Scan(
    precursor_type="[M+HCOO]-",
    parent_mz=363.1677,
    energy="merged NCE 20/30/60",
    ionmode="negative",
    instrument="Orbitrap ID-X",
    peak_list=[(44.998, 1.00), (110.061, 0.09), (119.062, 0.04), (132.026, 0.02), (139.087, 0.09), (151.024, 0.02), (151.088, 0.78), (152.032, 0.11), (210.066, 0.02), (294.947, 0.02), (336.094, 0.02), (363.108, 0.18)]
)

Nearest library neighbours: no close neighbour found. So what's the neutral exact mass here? 318.1692. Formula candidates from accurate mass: C16H22N4O3 (+1.0 ppm), C16H30O2S2 (+2.4 ppm), C14H27N2O4P (-4.2 ppm), C15H27ClN2O3 (-4.8 ppm); 13 CHNOPSFCl formulas within 5 ppm. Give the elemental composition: C16H22N4O3. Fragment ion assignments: 151.088 C8H11N2O-, 139.087 C7H11N2O-, 110.061 C6H8NO-. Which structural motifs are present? amide, methoxy, urea, pyridine. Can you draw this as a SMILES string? COCCc1ccnc(NC(=O)N2CC(NC(=O)C3CC3)C2)c1.
